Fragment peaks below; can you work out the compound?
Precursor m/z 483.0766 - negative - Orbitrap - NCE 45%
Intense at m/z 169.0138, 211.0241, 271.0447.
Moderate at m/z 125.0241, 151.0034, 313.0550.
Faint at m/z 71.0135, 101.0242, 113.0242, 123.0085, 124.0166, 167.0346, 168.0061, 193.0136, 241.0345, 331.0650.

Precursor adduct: [M-H]-. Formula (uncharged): C20H20O14. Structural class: Phenylpropanoids and polyketides > Tannins. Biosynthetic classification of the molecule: Shikimates and Phenylpropanoids > Phenolic acids (C6-C1) > Gallotannins. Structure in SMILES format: O=C(OCC1OC(OC(=O)c2cc(O)c(O)c(O)c2)C(O)C(O)C1O)c1cc(O)c(O)c(O)c1.
